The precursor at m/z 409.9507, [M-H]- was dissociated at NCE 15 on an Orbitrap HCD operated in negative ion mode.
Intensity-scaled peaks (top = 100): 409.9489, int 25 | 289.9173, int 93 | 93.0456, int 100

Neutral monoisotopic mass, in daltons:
410.9582
Molecular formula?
C15H15Br2N3O
How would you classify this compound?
Benzenoids > Benzene and substituted derivatives
Candidate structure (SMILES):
CC(C)c1cc(Br)c(NC(=O)Nc2cccnc2)c(Br)c1
